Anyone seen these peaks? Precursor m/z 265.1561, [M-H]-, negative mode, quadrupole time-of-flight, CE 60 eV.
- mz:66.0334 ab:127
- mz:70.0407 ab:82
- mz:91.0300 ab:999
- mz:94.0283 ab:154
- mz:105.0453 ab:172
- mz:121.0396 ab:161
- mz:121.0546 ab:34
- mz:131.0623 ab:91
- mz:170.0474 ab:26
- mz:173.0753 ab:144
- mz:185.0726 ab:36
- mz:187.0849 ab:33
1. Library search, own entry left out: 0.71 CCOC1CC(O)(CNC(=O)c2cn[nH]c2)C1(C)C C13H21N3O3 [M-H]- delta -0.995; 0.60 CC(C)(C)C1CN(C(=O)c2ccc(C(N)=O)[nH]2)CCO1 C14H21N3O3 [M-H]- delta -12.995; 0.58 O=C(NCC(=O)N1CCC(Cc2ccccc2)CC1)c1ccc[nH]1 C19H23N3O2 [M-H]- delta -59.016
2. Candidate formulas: C14H22N2O3 (+1.3 ppm), C12H24F2N2S (+2.1 ppm), C11H23FN2O4 (-3.0 ppm), C14H22F4 (-9.0 ppm); 12 CHNOPSFCl formulas within 10 ppm
3. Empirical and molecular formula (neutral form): C14H22N2O3
4. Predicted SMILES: CCOC1CC(O)(CNC(=O)c2ccc[nH]2)C1(C)C
